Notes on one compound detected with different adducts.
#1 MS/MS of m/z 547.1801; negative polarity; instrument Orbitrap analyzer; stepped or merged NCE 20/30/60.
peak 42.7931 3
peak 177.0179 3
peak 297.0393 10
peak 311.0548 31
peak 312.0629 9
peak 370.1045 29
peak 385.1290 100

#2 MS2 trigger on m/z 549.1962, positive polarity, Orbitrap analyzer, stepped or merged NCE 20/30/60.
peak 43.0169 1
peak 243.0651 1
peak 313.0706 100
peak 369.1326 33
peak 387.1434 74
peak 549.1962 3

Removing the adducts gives 548.1874 from 547.1801 as [M-H]-, 548.1889 from 549.1962 as [M+H]+.
formula	C27H32O12
fragments	from the [M-H]- precursor, 385.1290 C21H21O7-, 370.1045 C20H18O7-, 312.0629 C17H12O6-, 311.0548 C17H11O6-, 297.0393 C16H9O6-
smiles	COc1ccc(-c2oc3c(CCC(C)(C)O)c(OC4OC(CO)C(O)C(O)C4O)cc(O)c3c(=O)c2O)cc1
name	Maohuoside A
